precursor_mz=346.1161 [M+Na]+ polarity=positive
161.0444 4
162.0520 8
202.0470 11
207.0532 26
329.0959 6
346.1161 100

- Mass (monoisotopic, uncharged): 323.1270
- What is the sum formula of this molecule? C18H17N3O3
- Fragmentation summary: 207.0532 C11H8N2NaO+; 202.0470 C9H9NNaO3+; 162.0520 C7H9NNaO2+; 161.0444 C7H8NNaO2+
- Report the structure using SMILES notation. Cc1cc(=O)c(OCC(=O)Nc2cccc3cccnc23)cn1C
- Instrument: Orbitrap ID-X
- CE: 20% (normalized)
